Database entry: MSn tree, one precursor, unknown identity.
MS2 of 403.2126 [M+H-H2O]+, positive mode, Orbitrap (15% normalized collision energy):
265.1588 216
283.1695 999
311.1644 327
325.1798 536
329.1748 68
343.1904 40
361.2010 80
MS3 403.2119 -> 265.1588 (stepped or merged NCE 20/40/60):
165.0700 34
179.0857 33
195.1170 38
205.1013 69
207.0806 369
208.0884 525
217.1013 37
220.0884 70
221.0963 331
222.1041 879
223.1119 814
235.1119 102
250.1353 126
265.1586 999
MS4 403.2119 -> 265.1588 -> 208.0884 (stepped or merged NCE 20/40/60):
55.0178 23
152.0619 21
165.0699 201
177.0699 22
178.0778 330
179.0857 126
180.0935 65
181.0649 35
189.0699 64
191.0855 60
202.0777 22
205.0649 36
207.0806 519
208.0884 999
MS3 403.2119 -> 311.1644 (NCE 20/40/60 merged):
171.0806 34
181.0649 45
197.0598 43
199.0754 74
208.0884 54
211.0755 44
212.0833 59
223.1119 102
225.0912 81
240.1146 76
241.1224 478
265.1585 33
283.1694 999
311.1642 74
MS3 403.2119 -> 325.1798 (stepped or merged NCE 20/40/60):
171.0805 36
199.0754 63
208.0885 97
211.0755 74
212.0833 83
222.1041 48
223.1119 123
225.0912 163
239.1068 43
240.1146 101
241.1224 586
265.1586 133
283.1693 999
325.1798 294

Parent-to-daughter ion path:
C23H31O6+ -(C4H10O5)-> C19H21O+ -(C4H9)-> C15H12O+
C23H31O6+ -(C3H8O3)-> C20H23O3+
C23H31O6+ -(C2H6O3)-> C21H25O3+
Formula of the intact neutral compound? C23H32O7. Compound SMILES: COC(=O)C1(C)CCC(O)C2(C)c3cc(O)c(C(C)C)cc3C(O)C(OC(C)=O)C12.
